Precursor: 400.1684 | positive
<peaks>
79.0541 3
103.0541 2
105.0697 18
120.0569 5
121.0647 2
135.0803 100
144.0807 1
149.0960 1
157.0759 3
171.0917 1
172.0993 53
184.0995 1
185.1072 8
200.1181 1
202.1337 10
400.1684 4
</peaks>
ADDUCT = [M+H]+
FORMULA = C21H25N3O3S
PRECURSOR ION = C21H26N3O3S+
SMILES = COc1ccc(CCS(=O)(=O)NCCc2ccc(-c3ccnn3C)cc2)cc1
INSTRUMENT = Orbitrap ID-X
COLLISION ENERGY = NCE 45
